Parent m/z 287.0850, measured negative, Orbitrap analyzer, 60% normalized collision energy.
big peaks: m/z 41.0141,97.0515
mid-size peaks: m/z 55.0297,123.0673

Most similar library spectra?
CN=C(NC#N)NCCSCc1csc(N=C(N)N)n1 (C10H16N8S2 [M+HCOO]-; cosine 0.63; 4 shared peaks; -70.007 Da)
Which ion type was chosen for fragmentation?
[M+Cl]-
Formulas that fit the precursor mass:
C10H16N6S (-0.5 ppm), C12H19F3S (-1.4 ppm), C11H22Cl2N2 (-1.6 ppm), C14H17FO3 (-2.3 ppm), C9H20N2O4S (+4.8 ppm); 10 CHNOPSFCl formulas within 5 ppm
What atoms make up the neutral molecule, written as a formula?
C10H16N6S
Fragment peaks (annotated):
123.0673 C5H7N4-; 97.0515 C3H5N4-; 55.0297 C2H3N2-; 41.0141 CHN2-
Any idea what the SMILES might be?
C(=NC)(NC#N)NCCSCc1nc[nH]c1C
Name:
cimetidine
